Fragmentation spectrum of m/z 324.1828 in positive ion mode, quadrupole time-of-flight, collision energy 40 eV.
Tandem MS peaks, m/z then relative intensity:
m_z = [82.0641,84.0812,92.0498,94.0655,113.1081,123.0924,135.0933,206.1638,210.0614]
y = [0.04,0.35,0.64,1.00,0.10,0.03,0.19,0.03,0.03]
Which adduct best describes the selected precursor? [M+H]+
Exact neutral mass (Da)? 323.1746
Parent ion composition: C18H22N5O+
Top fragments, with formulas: 135.0933 C8H11N2+, 113.1081 C6H13N2+, 94.0655 C6H8N+, 92.0498 C6H6N+, 84.0812 C5H10N+
Q: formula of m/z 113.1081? C6H13N2+
If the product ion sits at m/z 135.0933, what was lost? C10H11N3O
Provide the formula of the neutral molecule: C18H21N5O
What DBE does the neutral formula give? 11
Which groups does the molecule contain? amide, tertiary amine, nitrile, pyridine, pyrrolidine
Structure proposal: CN(Cc1cccnc1)CC1CCN(C(=O)c2cc(C#N)c[nH]2)C1
Identify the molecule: 5-[3-({methyl[(pyridin-3-yl)methyl]amino}methyl)pyrrolidine-1-carbonyl]-1H-pyrrole-3-carbonitrile
